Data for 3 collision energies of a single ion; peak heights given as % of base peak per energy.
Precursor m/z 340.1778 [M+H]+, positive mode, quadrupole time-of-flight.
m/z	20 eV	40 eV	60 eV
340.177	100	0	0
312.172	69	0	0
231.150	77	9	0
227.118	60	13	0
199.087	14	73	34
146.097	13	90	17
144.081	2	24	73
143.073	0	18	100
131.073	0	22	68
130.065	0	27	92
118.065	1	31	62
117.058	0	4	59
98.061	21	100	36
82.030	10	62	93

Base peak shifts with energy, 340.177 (C18H22N5O2+) first, then 143.073 (C10H9N+) at the top of the ramp.
Major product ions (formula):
231.150 C14H19N2O+; 227.118 C14H15N2O+; 199.087 C12H11N2O+; 146.097 C10H12N+; 144.081 C10H10N+; 143.073 C10H9N+; 131.073 C9H9N+; 130.065 C9H8N+
So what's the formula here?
C18H21N5O2
Structure, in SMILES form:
c12ccccc1C(CCN1CCCC1=O)CN2C(=O)c1cnnn1C
